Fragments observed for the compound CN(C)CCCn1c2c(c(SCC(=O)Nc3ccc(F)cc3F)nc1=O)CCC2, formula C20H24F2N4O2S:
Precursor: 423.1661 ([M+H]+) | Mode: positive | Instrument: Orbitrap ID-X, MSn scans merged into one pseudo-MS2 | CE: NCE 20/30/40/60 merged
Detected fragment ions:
42.0337: 3 "C2H4N+", 58.0649: 31 "C3H8N+", 84.0804: 100 "C5H10N+", 86.0961: 89 "C5H12N+", 195.0584: 5 "C9H11N2OS+", 221.0742: 5 "C11H13N2OS+", 223.0898: 4 "C11H15N2OS+", 249.0690: 3 "C12H13N2O2S+", 294.1271: 53 "C14H20N3O2S+", 378.1078: 17 "C18H18F2N3O2S+", 423.1655: 36 "C20H25F2N4O2S+"
